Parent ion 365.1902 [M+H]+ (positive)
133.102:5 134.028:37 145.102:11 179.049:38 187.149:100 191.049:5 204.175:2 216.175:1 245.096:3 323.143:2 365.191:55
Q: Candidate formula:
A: C19H28N2O3S
Q: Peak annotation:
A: 187.149 C14H19+, 145.102 C11H13+, 134.028 C4H8NO2S+, 133.102 C10H13+
Q: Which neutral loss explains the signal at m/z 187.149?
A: C5H10N2O3S
Q: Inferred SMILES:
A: CC(C)c1ccc(C2CCCCN2C(=O)CN2CCCS2(=O)=O)cc1
Q: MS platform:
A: Bruker timsTOF Pro 2
Q: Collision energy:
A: 20 eV
Q: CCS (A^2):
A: 190.7
